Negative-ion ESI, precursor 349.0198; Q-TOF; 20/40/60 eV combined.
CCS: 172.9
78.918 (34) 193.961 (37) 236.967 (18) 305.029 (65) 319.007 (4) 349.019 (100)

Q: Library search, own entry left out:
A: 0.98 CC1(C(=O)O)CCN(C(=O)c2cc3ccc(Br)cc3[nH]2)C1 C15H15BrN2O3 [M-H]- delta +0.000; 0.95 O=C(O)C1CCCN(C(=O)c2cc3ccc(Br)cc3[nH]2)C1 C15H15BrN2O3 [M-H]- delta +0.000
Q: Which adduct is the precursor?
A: [M-H]-
Q: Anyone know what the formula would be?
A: C15H15BrN2O3
Q: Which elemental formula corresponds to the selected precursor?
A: C15H14BrN2O3-
Q: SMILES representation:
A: CC1(C(=O)O)CCN(C(=O)c2cc3cc(Br)ccc3[nH]2)C1
Q: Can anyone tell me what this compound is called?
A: 1-(5-bromo-1H-indole-2-carbonyl)-3-methylpyrrolidine-3-carboxylic acid
